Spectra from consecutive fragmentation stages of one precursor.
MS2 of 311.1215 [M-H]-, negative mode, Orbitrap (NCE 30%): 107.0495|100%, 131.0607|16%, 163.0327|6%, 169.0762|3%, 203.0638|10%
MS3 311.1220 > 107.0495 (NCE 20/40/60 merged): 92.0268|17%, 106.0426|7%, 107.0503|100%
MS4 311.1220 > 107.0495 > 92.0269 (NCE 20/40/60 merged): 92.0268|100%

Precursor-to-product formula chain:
C18H19N2OS- -(C11H12N2S)-> C7H7O- -(CH3)-> C6H4O-
Formula: C18H20N2OS
Smiles: Cc1cccc(OCCCSCc2nc3ccccc3[nH]2)c1
